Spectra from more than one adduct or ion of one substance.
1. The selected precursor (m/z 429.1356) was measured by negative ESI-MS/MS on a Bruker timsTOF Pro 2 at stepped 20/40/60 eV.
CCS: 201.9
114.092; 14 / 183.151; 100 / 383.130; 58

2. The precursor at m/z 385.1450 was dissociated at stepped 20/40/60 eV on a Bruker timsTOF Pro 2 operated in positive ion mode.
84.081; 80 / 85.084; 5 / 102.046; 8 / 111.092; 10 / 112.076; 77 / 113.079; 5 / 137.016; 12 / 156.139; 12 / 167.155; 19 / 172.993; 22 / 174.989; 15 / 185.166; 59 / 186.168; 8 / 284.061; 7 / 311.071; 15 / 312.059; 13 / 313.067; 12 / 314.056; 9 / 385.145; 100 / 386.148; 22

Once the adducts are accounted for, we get 384.1374 from 429.1356 as [M+HCOO]-, 384.1377 from 385.1450 as [M+H]+.
Formula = C19H26Cl2N2O2
Fragments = from the [M+HCOO]- precursor, 383.130 C19H25Cl2N2O2-; 183.151 C10H19N2O-; 114.092 C6H12NO-
Smiles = CC(C)CNC(=O)C1CCCN(C(=O)CCc2cccc(Cl)c2Cl)C1
